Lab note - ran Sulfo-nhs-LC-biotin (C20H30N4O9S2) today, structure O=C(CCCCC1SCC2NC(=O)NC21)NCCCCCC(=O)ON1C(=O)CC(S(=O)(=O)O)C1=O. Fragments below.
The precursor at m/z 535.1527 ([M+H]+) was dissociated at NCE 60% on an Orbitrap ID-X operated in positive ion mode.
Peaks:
(97.0394,12) [C4H5N2O+]
(114.0913,100) [C6H12NO+]
(123.0262,13) [C7H7S+]
(166.0689,20) [C9H12NS+]
(199.0900,7) [C9H15N2OS+]
(209.0752,9) [C10H13N2OS+]
(226.1016,32) [C10H16N3OS+]
(227.0856,55)
